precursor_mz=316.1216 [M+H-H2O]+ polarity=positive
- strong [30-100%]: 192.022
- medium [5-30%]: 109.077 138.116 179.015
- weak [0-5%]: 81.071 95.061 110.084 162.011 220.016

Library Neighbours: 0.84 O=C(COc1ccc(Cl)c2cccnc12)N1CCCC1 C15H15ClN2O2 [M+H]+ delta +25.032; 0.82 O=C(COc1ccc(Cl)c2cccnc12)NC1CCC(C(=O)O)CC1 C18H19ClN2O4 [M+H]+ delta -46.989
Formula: C17H20ClN3O2
Precursor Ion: C17H19ClN3O+
Rdbe: 9
Groups: amide, primary amine, benzene ring, pyridine, aryl chloride
Smiles: NCC1(NC(=O)COc2ccc(Cl)c3cccnc23)CCCC1
Instrument: Bruker timsTOF Pro 2
Collision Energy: 40 eV
Ccs: 180.2
